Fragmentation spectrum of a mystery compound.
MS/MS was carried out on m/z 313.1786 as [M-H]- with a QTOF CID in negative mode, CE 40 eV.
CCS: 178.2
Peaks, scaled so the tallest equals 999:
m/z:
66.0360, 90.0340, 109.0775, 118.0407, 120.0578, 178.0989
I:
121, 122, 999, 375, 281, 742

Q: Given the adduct [M-H]-, what is the neutral mass? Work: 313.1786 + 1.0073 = 314.1859 Da.
Note: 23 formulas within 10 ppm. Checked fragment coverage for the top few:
C16H22N6O +1.2 ppm, 100%
C13H23FN6O2 -2.5 ppm, 100%
C15H26N2O5 +5.4 ppm, 100%
The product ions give C16H22N6O and C15H26N2O5 the same support; formula: C16H22N6O (+1.2 ppm, RDBE 9).
Reading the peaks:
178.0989 C9H12N3O-, loss of C7H9N3
120.0578 C6H6N3-, loss of C10H15N3O
118.0407 C6H4N3-, loss of C10H17N3O
109.0775 C6H9N2-, loss of C10H12N4O
90.0340 C6H4N-, loss of C10H17N5O
66.0360 C4H4N-, loss of C12H17N5O
Here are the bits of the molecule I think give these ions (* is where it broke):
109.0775 *c1cc(CCC)n[nH]1
Output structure CCCc1cc(C(=O)N2CCCN(c3cccnn3)CC2)[nH]n1, formula C16H22N6O.
